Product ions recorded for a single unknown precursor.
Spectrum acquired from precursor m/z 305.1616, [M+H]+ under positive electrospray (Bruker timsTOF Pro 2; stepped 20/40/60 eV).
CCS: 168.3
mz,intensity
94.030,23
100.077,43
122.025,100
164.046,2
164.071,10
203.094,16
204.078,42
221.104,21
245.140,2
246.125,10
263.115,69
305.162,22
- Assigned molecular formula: C15H20N4O3
- Best-matching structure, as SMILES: CC(=O)NC(C)(C)c1noc(-c2cccnc2OC(C)C)n1
